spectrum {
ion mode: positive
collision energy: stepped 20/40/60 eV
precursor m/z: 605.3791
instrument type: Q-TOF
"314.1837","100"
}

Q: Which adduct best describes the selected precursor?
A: [2M+Na]+
Q: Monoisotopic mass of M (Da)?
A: 291.1947
Q: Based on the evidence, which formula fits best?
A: C16H25N3O2
